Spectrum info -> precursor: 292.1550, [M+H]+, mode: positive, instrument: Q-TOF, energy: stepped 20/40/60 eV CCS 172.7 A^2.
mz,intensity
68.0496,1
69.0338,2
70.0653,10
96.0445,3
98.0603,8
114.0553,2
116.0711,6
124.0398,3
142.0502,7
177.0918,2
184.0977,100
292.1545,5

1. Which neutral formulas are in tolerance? C13H22FNO5 (-1.6 ppm), C16H21NO4 (+2.3 ppm), C6H20ClF2N9 (-7.2 ppm); 17 CHNOPSFCl formulas within 10 ppm
2. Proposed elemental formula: C16H21NO4
3. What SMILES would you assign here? Cc1cccc(OCCCC(=O)N2CCC(C(=O)O)C2)c1
